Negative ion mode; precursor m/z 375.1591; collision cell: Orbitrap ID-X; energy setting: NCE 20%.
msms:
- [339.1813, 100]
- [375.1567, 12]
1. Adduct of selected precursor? [M+Cl]-
2. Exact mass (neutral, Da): 340.1899
3. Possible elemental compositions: C19H24N4O2 (-0.7 ppm), C11H26ClFN8O (-1.5 ppm), C12H21FN10O (+3.9 ppm); 18 CHNOPSFCl formulas within 5 ppm
4. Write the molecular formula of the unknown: C19H24N4O2
5. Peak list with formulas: 339.1813 C19H23N4O2-
6. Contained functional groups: amide; benzene ring; piperidine
7. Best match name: 1-(6-OXO-1,6-DIHYDROPYRIDAZIN-4-YL)-N-[3-(PROPAN-2-YL)PHENYL]PIPERIDINE-3-CARBOXAMIDE
8. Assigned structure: CC(C)c1cccc(NC(=O)C2CCCN(c3cn[nH]c(=O)c3)C2)c1
